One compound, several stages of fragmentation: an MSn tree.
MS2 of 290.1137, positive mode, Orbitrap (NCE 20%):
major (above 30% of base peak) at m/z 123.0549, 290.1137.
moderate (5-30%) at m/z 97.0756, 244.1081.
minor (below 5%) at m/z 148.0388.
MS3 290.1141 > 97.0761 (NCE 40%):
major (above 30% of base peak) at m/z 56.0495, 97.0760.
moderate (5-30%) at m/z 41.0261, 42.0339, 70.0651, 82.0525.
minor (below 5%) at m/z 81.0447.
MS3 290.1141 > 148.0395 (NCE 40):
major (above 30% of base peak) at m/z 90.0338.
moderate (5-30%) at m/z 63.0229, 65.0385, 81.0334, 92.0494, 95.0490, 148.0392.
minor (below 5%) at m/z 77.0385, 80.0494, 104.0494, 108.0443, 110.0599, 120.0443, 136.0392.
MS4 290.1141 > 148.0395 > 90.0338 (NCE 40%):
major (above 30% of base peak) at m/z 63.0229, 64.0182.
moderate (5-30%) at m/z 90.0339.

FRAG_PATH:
C14H16N3O4+ -(C9H7NO4)-> C5H9N2+
C14H16N3O4+ -(C6H10N2O2)-> C8H6NO2+ -(C2H2O2)-> C6H4N+
{"adduct": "[M+H]+", "formula": "C14H15N3O4", "smiles": "Cc1cc(C(=O)Nc2cccc(OCC(=O)O)c2)n(C)n1"}
